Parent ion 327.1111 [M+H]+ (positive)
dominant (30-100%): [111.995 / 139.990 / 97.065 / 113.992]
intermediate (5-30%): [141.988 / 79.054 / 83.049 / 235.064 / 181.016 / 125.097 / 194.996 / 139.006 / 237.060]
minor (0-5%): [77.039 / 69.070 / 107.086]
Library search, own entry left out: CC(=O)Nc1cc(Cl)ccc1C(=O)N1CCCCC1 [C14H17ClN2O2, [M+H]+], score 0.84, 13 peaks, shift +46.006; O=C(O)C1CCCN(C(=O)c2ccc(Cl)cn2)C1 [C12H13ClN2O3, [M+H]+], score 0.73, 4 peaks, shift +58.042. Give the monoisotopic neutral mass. 326.1033. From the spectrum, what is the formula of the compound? C15H19ClN2O4. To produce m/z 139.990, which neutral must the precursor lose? C9H17NO3. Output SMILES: CCOC1CC(NC(=O)c2ccc(Cl)cn2)(C(=O)O)C1(C)C. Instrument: Bruker timsTOF Pro 2. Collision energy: 40 eV. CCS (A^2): 171.9.
